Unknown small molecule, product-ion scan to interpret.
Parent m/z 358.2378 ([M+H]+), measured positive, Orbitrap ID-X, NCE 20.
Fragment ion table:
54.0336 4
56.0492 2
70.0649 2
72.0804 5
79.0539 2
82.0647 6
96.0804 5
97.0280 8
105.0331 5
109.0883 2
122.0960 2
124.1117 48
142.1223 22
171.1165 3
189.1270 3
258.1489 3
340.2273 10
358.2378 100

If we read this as [M+H]+, the neutral should be 358.2378 - 1.0073 = 357.2305 Da.
Mass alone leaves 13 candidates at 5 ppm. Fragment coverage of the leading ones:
C22H31NO3 +0.4 ppm, 100%
C15H31N7OS -1.6 ppm, 92%
C19H32FNO4 -2.8 ppm, 92%
C16H32N5O2P +3.3 ppm, 88%
C15H28FN7O2 +4.7 ppm, 91%
C15H31N7OS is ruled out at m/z 97.0280, a fragment that C22H31NO3 explains as C5H5O2+.
Record: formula C22H31NO3; mass accuracy +0.4 ppm; RDBE 8; chosen by fragment support.
Formulas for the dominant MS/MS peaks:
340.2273 C22H30NO2+, loss of water (H2O)
142.1223 C8H16NO+, loss of C14H16O2
124.1117 C8H14N+, loss of C14H18O3
105.0331 C7H5O+, loss of C15H27NO2
97.0280 C5H5O2+, loss of C17H27NO
96.0804 C6H10N+, loss of C16H22O3
82.0647 C5H8N+, loss of C17H24O3
72.0804 C4H10N+, loss of C18H22O3
54.0336 C3H4N+, loss of C19H28O3
Bond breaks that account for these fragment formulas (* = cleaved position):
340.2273 *C(C(=O)OCC#CCN(CC)CC)(c1ccccc1)C1CCCCC1
142.1223 *OCC#CCN(CC)CC
124.1117 *CC#CCN(CC)CC
105.0331 *C(*)(O)c1ccccc1
Can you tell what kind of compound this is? Benzenoids > Benzene and substituted derivatives
Record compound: oxybutynin [C22H31NO3] CCN(CC)CC#CCOC(=O)C(O)(c1ccccc1)C1CCCCC1
